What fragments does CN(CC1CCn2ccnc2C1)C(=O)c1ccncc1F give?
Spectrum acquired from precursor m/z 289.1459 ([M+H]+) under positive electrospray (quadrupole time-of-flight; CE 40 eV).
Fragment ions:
over 30%: 121.0765,124.0199,135.0924,223.0988,289.1467 | 5 to 30%: 81.0448,82.0530,96.0248,107.0608,119.0614,120.0686,133.0766,251.1295,258.1037,271.1374 | up to 5%: 95.0600,106.0525,228.0934,243.1054
CCS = 163.4
